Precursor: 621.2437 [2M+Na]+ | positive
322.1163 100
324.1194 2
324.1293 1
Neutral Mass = 299.1270
Formula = C16H17N3O3
Fragments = 322.1163 C16H17N3NaO3+
Instrument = Bruker timsTOF Pro 2
Collision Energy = 40 eV
Ccs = 233.1
